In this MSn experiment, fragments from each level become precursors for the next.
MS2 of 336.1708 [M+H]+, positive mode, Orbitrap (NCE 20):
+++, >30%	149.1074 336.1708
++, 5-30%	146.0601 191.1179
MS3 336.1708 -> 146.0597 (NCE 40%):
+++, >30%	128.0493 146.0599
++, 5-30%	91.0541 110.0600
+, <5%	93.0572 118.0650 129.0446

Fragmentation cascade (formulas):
C20H22N3O2+ -(C11H14N2O)-> C9H8NO+
formula: C20H21N3O2
smiles: O=C1CC(CC(=O)N(Cc2ccccn2)C2CC2)c2ccccc2N1
